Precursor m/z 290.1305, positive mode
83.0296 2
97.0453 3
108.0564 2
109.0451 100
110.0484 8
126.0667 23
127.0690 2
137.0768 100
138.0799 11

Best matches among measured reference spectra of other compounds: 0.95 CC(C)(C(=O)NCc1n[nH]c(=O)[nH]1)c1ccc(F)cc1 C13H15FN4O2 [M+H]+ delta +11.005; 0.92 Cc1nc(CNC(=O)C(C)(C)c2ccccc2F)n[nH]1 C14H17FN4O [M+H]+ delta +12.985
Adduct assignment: [M+H]+
What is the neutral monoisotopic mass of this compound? 289.1227
Which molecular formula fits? C15H16FN3O2
Major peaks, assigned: 137.0768 C9H10F+, 126.0667 C5H8N3O+, 109.0451 C7H6F+, 97.0453 C6H6F+
Which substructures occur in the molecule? amide, benzene ring, pyrimidine, aryl fluoride
Which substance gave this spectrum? 2-(4-fluorophenyl)-2-methyl-N-(6-methyl-2-oxo-1,2-dihydropyrimidin-4-yl)propanamide
Write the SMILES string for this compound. Cc1cc(NC(=O)C(C)(C)c2ccc(F)cc2)nc(=O)[nH]1
Which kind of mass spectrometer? Bruker timsTOF Pro 2
Which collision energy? 40 eV
Collision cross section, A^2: 169.2
